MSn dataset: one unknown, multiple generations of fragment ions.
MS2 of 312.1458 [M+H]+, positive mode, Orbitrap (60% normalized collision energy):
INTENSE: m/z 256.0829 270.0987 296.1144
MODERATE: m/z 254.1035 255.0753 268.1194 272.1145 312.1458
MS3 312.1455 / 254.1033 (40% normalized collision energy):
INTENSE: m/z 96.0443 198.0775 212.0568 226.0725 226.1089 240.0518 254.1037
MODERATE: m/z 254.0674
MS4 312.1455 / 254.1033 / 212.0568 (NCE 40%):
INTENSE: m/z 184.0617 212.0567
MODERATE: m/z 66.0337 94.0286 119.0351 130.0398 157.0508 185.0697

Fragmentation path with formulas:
C16H18N5O2+, minus C3H6O gives C13H12N5O+, minus C3H6 gives C10H6N5O+
1. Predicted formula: C16H17N5O2
2. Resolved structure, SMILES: COc1cc(Nc2ncnc3c2ncn3C2CC2)cc(OC)c1
3. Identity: 9-cyclopropyl-N-(3,5-dimethoxyphenyl)-9H-purin-6-amine
